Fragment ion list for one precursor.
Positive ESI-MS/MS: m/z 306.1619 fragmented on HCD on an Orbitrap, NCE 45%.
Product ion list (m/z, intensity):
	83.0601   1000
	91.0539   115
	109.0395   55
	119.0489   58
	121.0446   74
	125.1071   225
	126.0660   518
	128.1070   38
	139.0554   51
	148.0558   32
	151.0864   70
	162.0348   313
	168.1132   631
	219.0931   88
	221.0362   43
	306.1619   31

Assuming [M+H]+, subtracting the adduct gives 306.1619 - 1.0073 = 305.1546 Da for the neutral.
Tolerance 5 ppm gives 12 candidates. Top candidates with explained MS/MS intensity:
C13H21F2N3O3 -1.6 ppm, 82%
C16H20FN3O2 +2.2 ppm, 99%
C11H21ClFN7 +5.0 ppm, 56%
Fragment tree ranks C16H20FN3O2 first (+2.2 ppm, RDBE 8).
Formulas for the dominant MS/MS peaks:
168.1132 C8H14N3O+, loss of C8H7FO
162.0348 C9H5FNO+, loss of C7H16N2O
151.0864 C8H11N2O+, loss of C8H10FNO
126.0660 C5H8N3O+, loss of C11H13FO
125.1071 C7H13N2+, loss of C9H8FNO2
121.0446 C8H6F+, loss of C8H15N3O2
119.0489 C8H7O+, loss of C8H14FN3O
91.0539 C7H7+, loss of C9H14FN3O2; benzyl/tropylium
83.0601 C4H7N2+, loss of C12H14FNO2
Suggested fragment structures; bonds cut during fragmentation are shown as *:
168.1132 *NC(=O)c1cc(C(C)C)nn1C
162.0348 *CC(NC(*)=O)c1ccc(F)cc1
151.0864 *C(=O)c1cc(C(C)C)nn1C
126.0660 *NC(=O)c1cc(*)nn1C
It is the C16H20FN3O2 compound drawn as CC(C)c1cc(C(=O)NC(CO)c2ccc(F)cc2)n(C)n1.
